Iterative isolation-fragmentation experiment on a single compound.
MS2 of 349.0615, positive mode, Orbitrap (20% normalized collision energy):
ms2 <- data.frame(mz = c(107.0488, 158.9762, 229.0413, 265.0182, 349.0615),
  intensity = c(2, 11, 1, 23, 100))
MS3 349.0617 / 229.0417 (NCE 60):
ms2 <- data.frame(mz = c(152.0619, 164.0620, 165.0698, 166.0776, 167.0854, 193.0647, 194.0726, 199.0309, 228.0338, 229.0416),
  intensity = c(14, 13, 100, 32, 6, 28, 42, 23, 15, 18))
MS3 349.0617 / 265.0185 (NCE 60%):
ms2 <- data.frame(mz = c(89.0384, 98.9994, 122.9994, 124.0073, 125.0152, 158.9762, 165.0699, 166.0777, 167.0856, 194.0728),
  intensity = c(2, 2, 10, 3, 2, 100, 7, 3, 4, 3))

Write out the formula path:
C16H15Cl2N4O+, minus C2H5ClN4 gives C14H10ClO+
C16H15Cl2N4O+, minus C2H4N4 gives C14H11Cl2O+
1. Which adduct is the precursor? [M+H]+
2. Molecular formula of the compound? C16H14Cl2N4O
3. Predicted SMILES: Clc1ccc(COc2cccc(CNc3ncn[nH]3)c2)c(Cl)c1
